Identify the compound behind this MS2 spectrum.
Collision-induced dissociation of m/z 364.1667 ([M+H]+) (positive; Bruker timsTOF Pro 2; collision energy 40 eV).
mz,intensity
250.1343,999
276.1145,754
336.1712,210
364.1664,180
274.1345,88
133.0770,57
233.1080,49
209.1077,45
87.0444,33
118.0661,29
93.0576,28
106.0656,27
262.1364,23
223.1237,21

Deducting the [M+H]+ adduct from the precursor gives 364.1667 - 1.0073 = 363.1594 Da.
How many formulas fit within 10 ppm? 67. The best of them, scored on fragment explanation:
C14H21N9OS +1.2 ppm, 100%
C19H26NO4P -1.4 ppm, 100%
C21H21N3O3 +3.1 ppm, 100%
Equal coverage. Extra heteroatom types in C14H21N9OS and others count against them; C21H21N3O3 stands (+3.1 ppm, RDBE 13).
Interpretation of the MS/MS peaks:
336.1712 C20H22N3O2+, loss of carbon monoxide (CO)
276.1145 C17H14N3O+, loss of C4H8O2
274.1345 C18H16N3+, loss of C3H6O3
250.1343 C16H16N3+, loss of C5H6O3
233.1080 C16H13N2+, loss of C5H9NO3
Confirmed: Cc1cccc(-c2cc(NC(=O)C3COCCO3)n(-c3ccccc3)n2)c1 (C21H21N3O3).
Stereochemistry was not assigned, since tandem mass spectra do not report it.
